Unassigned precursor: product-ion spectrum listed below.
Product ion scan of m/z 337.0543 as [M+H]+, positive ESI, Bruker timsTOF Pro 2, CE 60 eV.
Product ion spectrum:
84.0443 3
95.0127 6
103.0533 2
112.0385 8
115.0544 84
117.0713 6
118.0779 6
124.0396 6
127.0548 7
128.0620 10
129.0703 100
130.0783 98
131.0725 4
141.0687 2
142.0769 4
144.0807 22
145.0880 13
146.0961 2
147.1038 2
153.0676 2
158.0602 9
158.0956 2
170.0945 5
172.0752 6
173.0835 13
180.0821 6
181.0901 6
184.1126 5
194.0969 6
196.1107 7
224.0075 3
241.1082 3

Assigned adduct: [M+H]+. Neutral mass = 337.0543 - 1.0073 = 336.0470 Da.
Elemental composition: C15H17BrN2O2, -0.9 ppm, RDBE 8.
The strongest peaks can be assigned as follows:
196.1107 C14H14N+, loss of CH4BrNO2
173.0835 C11H11NO+, loss of C4H7BrNO
145.0880 C10H11N+, loss of C5H7BrNO2
144.0807 C10H10N+, loss of C5H8BrNO2
130.0783 C10H10+, loss of C5H8BrN2O2
129.0703 C10H9+, loss of C5H9BrN2O2
128.0620 C10H8+, loss of C5H10BrN2O2
115.0544 C9H7+, loss of C6H11BrN2O2
112.0385 C5H6NO2+, loss of C10H12BrN
Rough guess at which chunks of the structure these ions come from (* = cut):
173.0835 *C(=O)N1CCc2cc(C)c(*)cc2C1
145.0880 *c1cc2c(cc1C)CCN(*)C2
144.0807 *c1cc2c(cc1C)CCN(*)C2
112.0385 *C(=O)C1CC1C(N)=O
The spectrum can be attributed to rac-(1R,2S)-2-(7-bromo-6-methyl-1,2,3,4-tetrahydroisoquinoline-2-carbonyl)cyclopropane-1-carboxamide, C15H17BrN2O2, Cc1cc2c(cc1Br)CN(C(=O)C1CC1C(N)=O)CC2.
